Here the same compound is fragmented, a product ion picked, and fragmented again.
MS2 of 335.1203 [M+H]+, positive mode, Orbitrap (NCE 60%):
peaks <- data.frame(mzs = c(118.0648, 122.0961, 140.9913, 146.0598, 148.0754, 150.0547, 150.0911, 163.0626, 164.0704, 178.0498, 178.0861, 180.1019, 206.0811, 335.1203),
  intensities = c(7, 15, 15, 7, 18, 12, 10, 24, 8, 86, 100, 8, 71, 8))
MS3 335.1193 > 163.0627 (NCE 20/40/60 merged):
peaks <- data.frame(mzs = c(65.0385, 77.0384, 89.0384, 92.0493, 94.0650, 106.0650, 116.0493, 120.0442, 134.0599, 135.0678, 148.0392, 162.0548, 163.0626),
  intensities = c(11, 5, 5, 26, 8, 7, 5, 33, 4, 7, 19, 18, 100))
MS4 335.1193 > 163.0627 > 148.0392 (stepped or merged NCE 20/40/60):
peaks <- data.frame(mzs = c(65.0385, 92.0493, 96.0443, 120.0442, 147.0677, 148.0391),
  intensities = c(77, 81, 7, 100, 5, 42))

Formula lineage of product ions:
C17H17F2N2O3+ -(C8H8F2NO)-> C9H9NO2+ -(CH3)-> C8H6NO2+
- Formula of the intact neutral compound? C17H16F2N2O3
- SMILES: COc1cc(=O)n2c(c1C(=O)Nc1cc(F)cc(F)c1)CCCC2
